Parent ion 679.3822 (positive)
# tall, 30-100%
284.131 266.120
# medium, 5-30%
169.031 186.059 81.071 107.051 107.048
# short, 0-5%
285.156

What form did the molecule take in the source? [2M+H]+. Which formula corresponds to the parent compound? C18H29NO3S. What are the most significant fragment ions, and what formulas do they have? 284.131 C14H22NO3S+, 266.120 C14H20NO2S+, 169.031 C8H9O2S+. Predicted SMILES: CC(C)(C)OC1CC(NCc2ccc(S(C)(=O)=O)cc2)C1(C)C. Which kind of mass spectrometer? Bruker timsTOF Pro 2. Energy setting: 60 eV. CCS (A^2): 266.1.
